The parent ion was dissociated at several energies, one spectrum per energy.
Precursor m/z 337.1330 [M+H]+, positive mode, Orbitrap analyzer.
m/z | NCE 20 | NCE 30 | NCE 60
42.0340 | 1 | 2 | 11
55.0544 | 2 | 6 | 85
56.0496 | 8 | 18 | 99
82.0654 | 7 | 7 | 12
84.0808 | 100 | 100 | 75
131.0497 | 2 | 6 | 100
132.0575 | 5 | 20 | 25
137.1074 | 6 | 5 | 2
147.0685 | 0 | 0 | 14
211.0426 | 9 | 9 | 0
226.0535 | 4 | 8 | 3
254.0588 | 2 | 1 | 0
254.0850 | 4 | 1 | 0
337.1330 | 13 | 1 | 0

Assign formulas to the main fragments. 84.0808 C5H10N+; 82.0654 C5H8N+; 56.0496 C3H6N+; 55.0544 C4H7+; 42.0340 C2H4N+
Provide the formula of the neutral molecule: C15H20N4O3S
Best-matching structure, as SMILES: O(Cc1cn(C2CCNCC2)nn1)c1cccc(S(C)(=O)=O)c1
